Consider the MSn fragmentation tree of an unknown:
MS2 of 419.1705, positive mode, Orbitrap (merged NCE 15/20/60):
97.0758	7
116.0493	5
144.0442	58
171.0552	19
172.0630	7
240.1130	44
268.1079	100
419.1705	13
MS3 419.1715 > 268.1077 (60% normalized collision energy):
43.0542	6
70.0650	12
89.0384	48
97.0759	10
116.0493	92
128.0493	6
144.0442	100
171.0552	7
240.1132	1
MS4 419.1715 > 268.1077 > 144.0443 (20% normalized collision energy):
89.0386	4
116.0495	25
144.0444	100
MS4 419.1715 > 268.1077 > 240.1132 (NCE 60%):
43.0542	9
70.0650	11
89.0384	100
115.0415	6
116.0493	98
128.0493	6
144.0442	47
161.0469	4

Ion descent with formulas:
C23H23N4O4+ -(C8H9NO2)-> C15H14N3O2+ -(C6H8N2O)-> C9H6NO+
C23H23N4O4+ -(C8H9NO2)-> C15H14N3O2+ -(CO)-> C14H14N3O+
Adduct: [M+H]+
Formula: C23H22N4O4
Smiles: CCCc1nnc(-c2cc3ccccc3n2CC(=O)Nc2ccc3c(c2)OCCO3)o1
